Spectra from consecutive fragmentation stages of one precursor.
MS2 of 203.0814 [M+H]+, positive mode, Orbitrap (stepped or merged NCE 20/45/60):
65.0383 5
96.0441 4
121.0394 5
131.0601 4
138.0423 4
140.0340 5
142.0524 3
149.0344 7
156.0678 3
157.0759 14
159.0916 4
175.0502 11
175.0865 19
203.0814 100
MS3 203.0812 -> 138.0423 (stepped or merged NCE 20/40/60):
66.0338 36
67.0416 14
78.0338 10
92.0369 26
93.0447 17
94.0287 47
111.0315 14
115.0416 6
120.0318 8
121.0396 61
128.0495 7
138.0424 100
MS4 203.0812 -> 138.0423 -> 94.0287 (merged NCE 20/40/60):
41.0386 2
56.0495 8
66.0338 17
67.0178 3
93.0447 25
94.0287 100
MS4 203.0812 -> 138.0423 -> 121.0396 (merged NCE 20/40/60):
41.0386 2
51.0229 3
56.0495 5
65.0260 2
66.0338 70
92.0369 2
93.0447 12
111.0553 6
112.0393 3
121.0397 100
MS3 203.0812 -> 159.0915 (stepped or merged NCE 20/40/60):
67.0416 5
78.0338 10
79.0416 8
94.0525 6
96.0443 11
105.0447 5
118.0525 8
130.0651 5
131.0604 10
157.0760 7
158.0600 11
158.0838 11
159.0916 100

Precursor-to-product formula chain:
C11H11N2O2+ -(CO2)-> C10H11N2+
Q: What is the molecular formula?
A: C11H10N2O2
Q: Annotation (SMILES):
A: O=C(O)c1ccc2nc(C3CC3)cn2c1
